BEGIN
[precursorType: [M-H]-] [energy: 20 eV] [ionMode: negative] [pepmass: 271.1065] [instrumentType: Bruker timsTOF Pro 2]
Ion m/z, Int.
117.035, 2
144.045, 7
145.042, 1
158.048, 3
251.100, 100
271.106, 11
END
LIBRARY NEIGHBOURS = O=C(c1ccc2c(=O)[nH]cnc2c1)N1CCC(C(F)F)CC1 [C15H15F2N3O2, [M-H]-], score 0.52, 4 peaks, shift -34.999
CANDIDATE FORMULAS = C13H15F3N2O (+0.5 ppm), C8H13FN8O2 (-2.8 ppm), C11H20N4S2 (+3.1 ppm); 25 CHNOPSFCl formulas within 10 ppm
FORMULA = C13H15F3N2O
FRAGMENTS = 251.100 C13H13F2N2O-, 158.048 C9H6N2O-, 144.045 C9H6NO-
NEUTRAL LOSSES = FH (hydrogen fluoride) to 251.100
SMILES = O=C(NC(c1ccccc1)C(F)F)N1CC(CF)C1
